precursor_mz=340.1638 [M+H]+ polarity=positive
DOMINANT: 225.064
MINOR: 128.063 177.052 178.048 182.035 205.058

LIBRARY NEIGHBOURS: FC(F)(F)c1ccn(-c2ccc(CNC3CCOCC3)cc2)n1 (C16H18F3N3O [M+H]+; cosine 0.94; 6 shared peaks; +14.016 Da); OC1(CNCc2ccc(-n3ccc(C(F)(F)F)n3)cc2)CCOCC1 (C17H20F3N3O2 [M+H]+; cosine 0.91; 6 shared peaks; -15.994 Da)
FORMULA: C17H20F3N3O
RDBE: 8
SMILES: OC1CCC(NCc2ccc(-n3ccc(C(F)(F)F)n3)cc2)CC1
INSTRUMENT: Bruker timsTOF Pro 2
COLLISION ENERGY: 40 eV
CCS: 190.6
